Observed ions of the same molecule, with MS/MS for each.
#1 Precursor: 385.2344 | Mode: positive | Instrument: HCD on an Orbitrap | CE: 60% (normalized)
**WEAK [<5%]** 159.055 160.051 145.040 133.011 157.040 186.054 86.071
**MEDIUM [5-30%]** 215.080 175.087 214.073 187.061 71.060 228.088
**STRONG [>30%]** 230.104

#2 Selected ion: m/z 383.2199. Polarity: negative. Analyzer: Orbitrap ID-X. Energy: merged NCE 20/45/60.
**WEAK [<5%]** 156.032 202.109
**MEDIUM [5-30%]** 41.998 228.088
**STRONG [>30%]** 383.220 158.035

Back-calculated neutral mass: 384.2271 from 385.2344 as [M+H]+; 384.2272 from 383.2199 as [M-H]-.
FORMULA: C20H28N6O2
FRAGMENTS: from the [M+H]+ precursor, 230.104 C11H12N5O+, 214.073 C10H8N5O+, 187.061 C9H7N4O+, 175.087 C10H11N2O+, 71.060 C3H7N2+
SMILES: CN(C)c1ncn(-c2cccc(NC(=O)N3CCC(C4CCOCC4)C3)c2)n1
